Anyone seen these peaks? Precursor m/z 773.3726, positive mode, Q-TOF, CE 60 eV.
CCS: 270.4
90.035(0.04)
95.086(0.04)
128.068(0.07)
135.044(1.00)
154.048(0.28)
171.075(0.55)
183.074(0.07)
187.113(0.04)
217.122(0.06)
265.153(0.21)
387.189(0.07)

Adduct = [2M+H]+
Neutral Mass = 386.1817
Formula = C19H25F3N2O3
Smiles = CN(CCC(F)(F)F)C(=O)NCC1(c2ccc3c(c2)OCO3)CCCCC1
